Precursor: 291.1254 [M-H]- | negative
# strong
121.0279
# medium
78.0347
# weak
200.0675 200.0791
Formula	C17H16N4O
Precursor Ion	C17H15N4O-
Fragments	200.0675 C10H8N4O-, 121.0279 C5H3N3O-, 78.0347 C5H4N-
Groups	amide, benzene ring, pyridine, pyrazole
Smiles	O=C(Nc1cc(CCc2ccccc2)n[nH]1)c1cccnc1
Instrument	Bruker timsTOF Pro 2
Collision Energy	60 eV
Ccs	177.1
